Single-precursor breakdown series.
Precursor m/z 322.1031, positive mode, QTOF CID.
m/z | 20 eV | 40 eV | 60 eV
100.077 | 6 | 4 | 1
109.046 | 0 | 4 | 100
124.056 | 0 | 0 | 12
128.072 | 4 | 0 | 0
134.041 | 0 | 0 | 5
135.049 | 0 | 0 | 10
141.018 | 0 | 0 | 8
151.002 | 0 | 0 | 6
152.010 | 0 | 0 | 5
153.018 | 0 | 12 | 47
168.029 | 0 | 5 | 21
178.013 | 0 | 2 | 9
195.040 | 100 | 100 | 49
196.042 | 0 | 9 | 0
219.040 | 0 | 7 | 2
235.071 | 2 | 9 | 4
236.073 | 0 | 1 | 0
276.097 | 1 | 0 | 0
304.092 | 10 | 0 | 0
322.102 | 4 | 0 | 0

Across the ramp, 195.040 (C9H8FN2S+) is the base peak at the low end and 109.046 (C7H6F+) at the high end.
Adduct	[M+H]+
Fragments	304.092 C15H15FN3OS+, 195.040 C9H8FN2S+, 109.046 C7H6F+
Formula	C15H16FN3O2S
Smiles	CC(=O)NC(C)(C)C(=O)Nc1nc(-c2ccc(F)cc2)cs1
